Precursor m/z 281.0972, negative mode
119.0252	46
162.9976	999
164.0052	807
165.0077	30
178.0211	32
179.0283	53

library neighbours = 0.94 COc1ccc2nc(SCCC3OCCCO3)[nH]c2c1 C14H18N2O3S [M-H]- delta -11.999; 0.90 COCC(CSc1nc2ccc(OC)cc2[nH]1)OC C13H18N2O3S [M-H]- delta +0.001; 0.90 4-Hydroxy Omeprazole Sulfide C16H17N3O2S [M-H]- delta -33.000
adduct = [M-H]-
neutral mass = 282.1038
candidate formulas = C13H16ClFN4 (-1.0 ppm), C13H18N2O3S (+2.4 ppm), C13H21ClF2S (+8.6 ppm); 30 CHNOPSFCl formulas within 10 ppm
formula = C13H18N2O3S
smiles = COc1ccc2nc(SCCC(OC)OC)[nH]c2c1
instrument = Bruker timsTOF Pro 2
collision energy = 40 eV
ccs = 166.4
